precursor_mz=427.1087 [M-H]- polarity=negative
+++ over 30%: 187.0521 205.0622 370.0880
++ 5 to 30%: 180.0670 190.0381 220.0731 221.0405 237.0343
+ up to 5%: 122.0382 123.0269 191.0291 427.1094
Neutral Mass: 428.1154
Candidate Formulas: C17H22Cl2F4N4 (+0.5 ppm), C20H20N4O5S (+1.3 ppm), C16H24F3N2O4PS (+3.1 ppm), C15H24Cl2F2N6S (+7.4 ppm), C19H19F3N2O6 (-8.3 ppm); 262 CHNOPSFCl formulas within 10 ppm
Formula: C20H20N4O5S
Fragments: 370.0880 C18H16N3O4S-; 237.0343 C10H9N2O3S-; 205.0622 C10H9N2O3-; 190.0381 C9H6N2O3-; 187.0521 C10H7N2O2-
Groups: amide; imide; methoxy; urea; thioether; benzene ring
Smiles: CNC(=O)NC(=O)C(Sc1nnc(-c2cc(OC)cc(OC)c2)o1)c1ccccc1
Instrument: Bruker timsTOF Pro 2
Collision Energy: stepped 20/40/60 eV
Ccs: 202.7
